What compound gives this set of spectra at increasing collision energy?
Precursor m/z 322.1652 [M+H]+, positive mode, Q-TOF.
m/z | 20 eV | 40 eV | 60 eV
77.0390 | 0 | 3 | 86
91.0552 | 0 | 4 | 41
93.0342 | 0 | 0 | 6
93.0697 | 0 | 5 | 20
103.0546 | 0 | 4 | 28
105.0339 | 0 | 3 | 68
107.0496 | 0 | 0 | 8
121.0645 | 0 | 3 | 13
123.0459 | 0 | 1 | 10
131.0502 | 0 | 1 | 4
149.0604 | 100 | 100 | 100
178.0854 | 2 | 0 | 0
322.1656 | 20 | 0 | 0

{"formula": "C17H23NO5", "smiles": "O=C(O)C(CNCc1cccc2c1OCCO2)C1CCOCC1", "name": "3-{[(2,3-dihydro-1,4-benzodioxin-5-yl)methyl]amino}-2-(oxan-4-yl)propanoic acid"}
